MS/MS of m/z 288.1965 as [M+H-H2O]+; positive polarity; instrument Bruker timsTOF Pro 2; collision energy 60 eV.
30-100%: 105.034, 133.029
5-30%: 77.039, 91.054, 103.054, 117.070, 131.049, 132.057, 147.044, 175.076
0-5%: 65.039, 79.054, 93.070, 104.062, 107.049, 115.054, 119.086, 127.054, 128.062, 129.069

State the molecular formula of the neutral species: C18H27NO3
Peak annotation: 175.076 C11H11O2+, 133.029 C8H5O2+, 105.034 C7H5O+, 91.054 C7H7+, 77.039 C6H5+
Which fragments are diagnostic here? 105.034 = benzoyl, 77.039 = phenyl
Elucidated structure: CC(C)C(NC(=O)c1cccc2c1OCC2(C)C)C(C)(C)O
